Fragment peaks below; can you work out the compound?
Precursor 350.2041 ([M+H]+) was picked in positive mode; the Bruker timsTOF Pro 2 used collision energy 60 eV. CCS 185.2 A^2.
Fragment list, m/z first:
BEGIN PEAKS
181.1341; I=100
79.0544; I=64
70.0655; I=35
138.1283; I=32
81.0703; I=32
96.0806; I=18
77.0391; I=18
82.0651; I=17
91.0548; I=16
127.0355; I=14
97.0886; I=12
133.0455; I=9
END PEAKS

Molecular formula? C19H25F2N3O
Any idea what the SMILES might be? CN1C2CCCC1CC(NC(=O)NC1CC1c1cccc(F)c1F)C2
